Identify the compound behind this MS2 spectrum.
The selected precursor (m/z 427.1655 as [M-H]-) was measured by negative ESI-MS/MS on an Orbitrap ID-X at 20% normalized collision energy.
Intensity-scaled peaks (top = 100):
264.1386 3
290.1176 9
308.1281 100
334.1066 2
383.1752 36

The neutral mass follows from [M-H]- as 427.1655 + 1.0073 = 428.1728 Da.
Accurate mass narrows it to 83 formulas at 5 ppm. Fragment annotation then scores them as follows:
C21H25ClN6O2 +0.1 ppm, 100%
C20H25N6O3P +0.5 ppm, 100%
C16H22F2N8O4 -1.0 ppm, 100%
C26H24N2O4 -1.9 ppm, 100%
Result: C26H24N2O4 (-1.9 ppm, RDBE 16). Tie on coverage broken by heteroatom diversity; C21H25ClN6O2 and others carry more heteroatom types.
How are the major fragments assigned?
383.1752 C25H23N2O2-, loss of carbon dioxide (CO2)
308.1281 C19H18NO3-, loss of C7H5NO
290.1176 C19H16NO2-, loss of C7H7NO2
Substructure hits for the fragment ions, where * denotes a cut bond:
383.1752 *C1CCCC1C(=O)c1ccc(-c2ccc(NC(=O)Nc3ccccc3)cc2)cc1
308.1281 *Nc1ccc(-c2ccc(C(=O)C3CCCC3C(=O)O)cc2)cc1
Name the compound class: Organic oxygen compounds > Organooxygen compounds > Carbonyl compounds
The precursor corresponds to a C26H24N2O4 species with structure O=C(Nc1ccccc1)Nc1ccc(-c2ccc(C(=O)C3CCCC3C(=O)O)cc2)cc1.
